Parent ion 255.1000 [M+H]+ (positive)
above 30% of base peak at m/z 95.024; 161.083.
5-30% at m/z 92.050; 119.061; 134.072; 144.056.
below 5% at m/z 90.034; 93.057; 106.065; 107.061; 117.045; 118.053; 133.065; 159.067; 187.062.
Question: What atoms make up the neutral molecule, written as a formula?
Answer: C12H10N6O
Question: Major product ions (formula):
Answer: 161.083 C8H9N4+, 144.056 C8H6N3+, 95.024 C4H3N2O+, 92.050 C6H6N+
Question: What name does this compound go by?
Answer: N-[3-(4H-1,2,4-triazol-3-yl)phenyl]-1H-pyrazole-4-carboxamide
Question: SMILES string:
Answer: O=C(Nc1cccc(-c2nnc[nH]2)c1)c1cn[nH]c1
Question: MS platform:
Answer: Bruker timsTOF Pro 2
Question: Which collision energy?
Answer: 40 eV
